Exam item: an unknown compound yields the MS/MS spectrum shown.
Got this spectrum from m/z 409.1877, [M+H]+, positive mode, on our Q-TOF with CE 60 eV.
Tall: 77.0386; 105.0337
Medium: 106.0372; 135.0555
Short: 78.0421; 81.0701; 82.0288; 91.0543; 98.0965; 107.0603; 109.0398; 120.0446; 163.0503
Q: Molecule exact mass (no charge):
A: 408.1798
Q: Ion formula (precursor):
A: C22H25N4O4+
Q: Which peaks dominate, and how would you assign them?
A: 135.0555 C7H7N2O+, 107.0603 C6H7N2+, 105.0337 C7H5O+, 98.0965 C6H12N+, 77.0386 C6H5+
Q: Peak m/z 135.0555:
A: C7H7N2O+
Q: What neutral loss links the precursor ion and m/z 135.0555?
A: C15H18N2O3
Q: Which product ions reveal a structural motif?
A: 105.0337 = benzoyl; 77.0386 = phenyl
Q: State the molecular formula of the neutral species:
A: C22H24N4O4
Q: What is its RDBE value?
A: 13
Q: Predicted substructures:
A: amide, benzene ring, piperidine, furan
Q: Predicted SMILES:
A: O=C(NCC1CCCN(C(=O)CCc2nc(-c3ccoc3)no2)C1)c1ccccc1
Q: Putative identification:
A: N-[(1-{3-[3-(furan-3-yl)-1,2,4-oxadiazol-5-yl]propanoyl}piperidin-3-yl)methyl]benzamide
